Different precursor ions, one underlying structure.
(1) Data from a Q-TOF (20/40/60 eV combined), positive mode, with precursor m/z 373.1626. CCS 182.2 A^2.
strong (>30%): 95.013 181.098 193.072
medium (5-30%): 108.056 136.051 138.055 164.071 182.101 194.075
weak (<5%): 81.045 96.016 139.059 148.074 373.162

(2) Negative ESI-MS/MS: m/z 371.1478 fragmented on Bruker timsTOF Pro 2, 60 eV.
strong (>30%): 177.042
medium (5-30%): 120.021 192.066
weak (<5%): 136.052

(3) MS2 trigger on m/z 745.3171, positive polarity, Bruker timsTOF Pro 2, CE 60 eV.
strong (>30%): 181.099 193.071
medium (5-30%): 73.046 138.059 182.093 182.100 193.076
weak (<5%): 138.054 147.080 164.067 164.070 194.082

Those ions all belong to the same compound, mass 372.1553 from 373.1626 as [M+H]+; 372.1551 from 371.1478 as [M-H]-; 372.1549 from 745.3171 as [2M+H]+.
FORMULA: C17H20N6O4
FRAGMENTS: from the [2M+H]+ precursor, 181.099 C9H13N2O2+, 164.070 C9H10NO2+
SMILES: Cn1c(=O)c2[nH]c(CN3CCN(C(=O)c4ccco4)CC3)nc2n(C)c1=O
